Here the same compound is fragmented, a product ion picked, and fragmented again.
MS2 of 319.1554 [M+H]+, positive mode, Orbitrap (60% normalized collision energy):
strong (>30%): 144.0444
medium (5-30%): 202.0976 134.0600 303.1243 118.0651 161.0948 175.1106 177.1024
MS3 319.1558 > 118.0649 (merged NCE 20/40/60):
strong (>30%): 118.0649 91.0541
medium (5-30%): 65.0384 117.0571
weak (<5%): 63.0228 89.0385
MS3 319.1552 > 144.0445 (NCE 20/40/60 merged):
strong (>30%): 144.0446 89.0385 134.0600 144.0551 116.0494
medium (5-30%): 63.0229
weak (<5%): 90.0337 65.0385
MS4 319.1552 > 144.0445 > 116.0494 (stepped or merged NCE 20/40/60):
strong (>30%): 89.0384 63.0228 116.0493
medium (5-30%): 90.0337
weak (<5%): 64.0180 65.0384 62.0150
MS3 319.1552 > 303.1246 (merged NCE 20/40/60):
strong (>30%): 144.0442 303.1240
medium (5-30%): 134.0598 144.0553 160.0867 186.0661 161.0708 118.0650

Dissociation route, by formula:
C19H19N4O+ -(C11H11N3O)-> C8H8N+
C19H19N4O+ -(C10H13N3)-> C9H6NO+ -(CO)-> C8H6N+
C19H19N4O+ -(CH4)-> C18H15N4O+
FORMULA	C19H18N4O
SMILES	CC(C)c1nc2ccc(NC(=O)c3cccc4[nH]ccc34)cc2[nH]1
NAME	EiM08-38465
